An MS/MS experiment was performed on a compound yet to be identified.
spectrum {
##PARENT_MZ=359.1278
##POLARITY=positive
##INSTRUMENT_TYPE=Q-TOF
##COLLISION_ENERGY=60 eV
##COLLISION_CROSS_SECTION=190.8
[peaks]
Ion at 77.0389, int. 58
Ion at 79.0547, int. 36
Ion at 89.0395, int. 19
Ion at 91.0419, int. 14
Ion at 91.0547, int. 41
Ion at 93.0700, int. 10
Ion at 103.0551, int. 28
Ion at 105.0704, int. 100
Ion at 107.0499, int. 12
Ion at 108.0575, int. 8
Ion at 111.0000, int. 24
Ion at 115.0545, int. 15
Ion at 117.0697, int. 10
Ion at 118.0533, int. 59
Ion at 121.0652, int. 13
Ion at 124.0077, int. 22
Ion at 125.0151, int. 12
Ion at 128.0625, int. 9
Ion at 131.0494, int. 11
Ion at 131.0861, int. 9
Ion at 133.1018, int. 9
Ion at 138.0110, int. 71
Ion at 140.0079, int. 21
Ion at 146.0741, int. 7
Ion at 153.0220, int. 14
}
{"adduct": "[M+H]+", "formula": "C18H19ClN4O2", "smiles": "Cc1cccc(C)c1OCC(O)Cn1nnc(-c2cccc(Cl)c2)n1"}
